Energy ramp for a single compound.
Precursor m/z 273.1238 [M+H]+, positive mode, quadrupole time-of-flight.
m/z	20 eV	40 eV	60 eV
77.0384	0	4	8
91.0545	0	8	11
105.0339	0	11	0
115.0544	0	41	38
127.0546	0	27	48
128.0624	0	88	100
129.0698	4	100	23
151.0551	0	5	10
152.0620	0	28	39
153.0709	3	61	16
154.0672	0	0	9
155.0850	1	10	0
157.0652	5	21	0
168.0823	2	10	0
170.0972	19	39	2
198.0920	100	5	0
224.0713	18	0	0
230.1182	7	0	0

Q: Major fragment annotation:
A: 224.0713 C14H10NO2+, 198.0920 C13H12NO+, 170.0972 C12H12N+, 168.0823 C12H10N+, 155.0850 C12H11+, 153.0709 C12H9+, 152.0620 C12H8+, 115.0544 C9H7+
Q: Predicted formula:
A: C15H16N2O3
Q: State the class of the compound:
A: Organoheterocyclic compounds > Diazines
Q: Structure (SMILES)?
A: c1cccc(C=CC2NC(=O)NC(C)=C2C(=O)OC)c1
